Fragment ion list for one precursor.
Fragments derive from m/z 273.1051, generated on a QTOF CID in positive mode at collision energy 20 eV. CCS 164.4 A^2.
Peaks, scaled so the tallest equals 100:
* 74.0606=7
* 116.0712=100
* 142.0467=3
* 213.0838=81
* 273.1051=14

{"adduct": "[M+H]+", "neutral_mass": "272.0972", "precursor_ion": "C12H15F2N2O3+", "fragments": "213.0838 C10H11F2N2O+, 116.0712 C5H10NO2+, 74.0606 C3H8NO+", "neutral_losses": "C2H4O2 (acetic acid) to 213.0838", "formula": "C12H14F2N2O3", "rdbe": "6", "groups": "carboxylic acid, amide, tertiary amine, benzene ring, aryl fluoride", "smiles": "c1(NC(=O)CN(C)CCC(=O)O)cc(F)cc(F)c1"}
